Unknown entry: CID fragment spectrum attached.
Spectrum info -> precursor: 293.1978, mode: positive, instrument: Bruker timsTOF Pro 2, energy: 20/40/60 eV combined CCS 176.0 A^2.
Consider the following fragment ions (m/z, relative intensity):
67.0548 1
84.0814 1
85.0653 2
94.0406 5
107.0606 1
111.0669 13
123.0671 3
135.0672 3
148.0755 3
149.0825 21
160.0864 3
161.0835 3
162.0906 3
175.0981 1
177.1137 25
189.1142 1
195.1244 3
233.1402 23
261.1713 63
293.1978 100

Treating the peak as [M+H]+ leaves a neutral of 293.1978 - 1.0073 = 292.1905 Da.
Within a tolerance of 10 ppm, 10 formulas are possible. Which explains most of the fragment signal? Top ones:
C15H24N4O2 +2.0 ppm, 100%
C13H29N2O3P -3.6 ppm, 94%
C14H29ClN2O2 -4.2 ppm, 86%
C8H21FN10O +7.3 ppm, 86%
Going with C15H24N4O2 here - most fragments fit it, +2.0 ppm off, RDBE 6.
Subformula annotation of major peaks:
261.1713 C14H21N4O+, loss of methanol (CH4O)
233.1402 C12H17N4O+, loss of C3H8O
195.1244 C9H15N4O+, loss of C6H10O
177.1137 C9H13N4+, loss of C6H12O2
161.0835 C8H9N4+, loss of C7H16O2
149.0825 C7H9N4+, loss of C8H16O2
111.0669 C4H7N4+, loss of C11H18O2
94.0406 C4H4N3+, loss of C11H21NO2
Rough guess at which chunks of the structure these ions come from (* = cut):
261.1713 *C1(CNc2nccc(NC3CCCOC3)n2)CCC1
195.1244 *Nc1nccc(NC2CCCOC2)n1
177.1137 *Nc1ccnc(NCC2(*)CCC2)n1
111.0669 *Nc1ccnc(N*)n1
So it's O1CCCC(Nc2ccnc(NCC3(OC)CCC3)n2)C1, which fits C15H24N4O2.
